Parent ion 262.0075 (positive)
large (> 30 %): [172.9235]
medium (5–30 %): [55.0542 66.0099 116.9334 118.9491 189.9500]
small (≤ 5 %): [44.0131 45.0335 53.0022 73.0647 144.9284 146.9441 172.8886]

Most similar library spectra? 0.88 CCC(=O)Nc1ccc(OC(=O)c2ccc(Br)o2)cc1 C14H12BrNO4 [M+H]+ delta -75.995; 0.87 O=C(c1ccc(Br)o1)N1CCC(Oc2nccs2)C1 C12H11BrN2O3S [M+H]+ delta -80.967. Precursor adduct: [M+H]+. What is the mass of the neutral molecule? 261.0001. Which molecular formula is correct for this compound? C9H12BrNO3. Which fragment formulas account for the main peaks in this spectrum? 172.9235 C5H2BrO2+, 116.9334 C3H2Br+, 55.0542 C4H7+. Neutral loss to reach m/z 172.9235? C4H11NO. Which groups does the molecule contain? amide, alcohol, furan, aryl bromide. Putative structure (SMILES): CC(C)(CO)NC(=O)c1ccc(Br)o1. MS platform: Orbitrap ID-X. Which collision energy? NCE 60%.
